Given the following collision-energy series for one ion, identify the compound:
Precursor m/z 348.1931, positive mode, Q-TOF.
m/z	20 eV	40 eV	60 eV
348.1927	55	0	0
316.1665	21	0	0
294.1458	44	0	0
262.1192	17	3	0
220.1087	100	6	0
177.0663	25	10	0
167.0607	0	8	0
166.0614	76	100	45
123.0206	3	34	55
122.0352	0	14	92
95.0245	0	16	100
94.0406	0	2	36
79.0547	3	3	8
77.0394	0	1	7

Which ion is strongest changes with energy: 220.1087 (C11H14N3O2+) at the low end, 95.0245 (C4H3N2O+) at the high end.
{"adduct": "[M+H]+", "formula": "C18H25N3O4", "smiles": "COC1CCC2OCCN(C(=O)c3cnc(OCC4CC4)cn3)C2C1"}
